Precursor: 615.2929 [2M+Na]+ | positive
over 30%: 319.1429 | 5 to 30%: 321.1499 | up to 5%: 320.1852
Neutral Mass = 296.1525
Formula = C18H20N2O2
Instrument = Bruker timsTOF Pro 2
Collision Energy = 20 eV
Ccs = 243.3
